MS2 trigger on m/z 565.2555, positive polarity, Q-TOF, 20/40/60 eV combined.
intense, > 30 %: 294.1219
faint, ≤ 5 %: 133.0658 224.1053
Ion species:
[2M+Na]+
Neutral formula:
C15H17N3O2
Putative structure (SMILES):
Cc1cc(C)cc(C(=O)NC(c2ncon2)C2CC2)c1
